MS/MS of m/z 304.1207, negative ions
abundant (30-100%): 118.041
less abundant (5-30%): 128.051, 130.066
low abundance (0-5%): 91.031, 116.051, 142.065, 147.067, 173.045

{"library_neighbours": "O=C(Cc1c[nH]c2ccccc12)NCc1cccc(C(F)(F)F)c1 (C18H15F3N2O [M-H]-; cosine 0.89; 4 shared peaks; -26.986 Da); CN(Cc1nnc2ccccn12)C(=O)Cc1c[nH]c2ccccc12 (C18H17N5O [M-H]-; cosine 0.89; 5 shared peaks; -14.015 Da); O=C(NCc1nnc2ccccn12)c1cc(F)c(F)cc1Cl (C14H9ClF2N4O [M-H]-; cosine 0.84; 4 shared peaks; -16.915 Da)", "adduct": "[M-H]-", "neutral_mass": "305.1277", "formula": "C17H15N5O", "smiles": "O=C(Cc1c[nH]c2ccccc12)NCc1nnc2ccccn12", "instrument": "Bruker timsTOF Pro 2", "collision_energy": "40 eV", "ccs": "166.6"}
